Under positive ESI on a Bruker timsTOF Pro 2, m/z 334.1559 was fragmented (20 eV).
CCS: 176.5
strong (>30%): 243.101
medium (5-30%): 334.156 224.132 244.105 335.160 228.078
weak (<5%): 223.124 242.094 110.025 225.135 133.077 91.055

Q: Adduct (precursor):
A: [M+H]+
Q: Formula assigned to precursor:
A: C20H20N3O2+
Q: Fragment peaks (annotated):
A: 243.101 C13H13N3O2+, 242.094 C13H12N3O2+, 228.078 C12H10N3O2+, 224.132 C15H16N2+, 223.124 C15H15N2+, 110.025 C5H4NO2+
Q: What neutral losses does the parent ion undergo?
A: C7H8 (toluene) to 242.094
Q: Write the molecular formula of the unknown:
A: C20H19N3O2
Q: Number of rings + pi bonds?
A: 13
Q: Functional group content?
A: amide, aniline nitrogen, benzene ring
Q: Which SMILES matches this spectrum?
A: Cc1ocnc1C(=O)N1CCN(Cc2ccccc2)c2ccccc21
